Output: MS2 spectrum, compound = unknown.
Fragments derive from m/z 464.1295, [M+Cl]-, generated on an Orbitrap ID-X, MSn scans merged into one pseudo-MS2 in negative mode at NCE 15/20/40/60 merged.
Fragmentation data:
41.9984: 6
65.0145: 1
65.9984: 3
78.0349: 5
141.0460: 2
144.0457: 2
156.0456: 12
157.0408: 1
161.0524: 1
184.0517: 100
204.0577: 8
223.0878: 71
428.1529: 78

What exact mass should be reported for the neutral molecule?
429.1601
Which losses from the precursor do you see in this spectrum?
ClH (hydrogen chloride) to 428.1529
Substructure-indicative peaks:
41.9984 = cyanate
From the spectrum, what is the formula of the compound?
C24H20FN5O2
Connectivity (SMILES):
CC(NC(=O)c1cn[nH]c1-c1ccccc1F)c1ccc(NC(=O)c2ccncc2)cc1
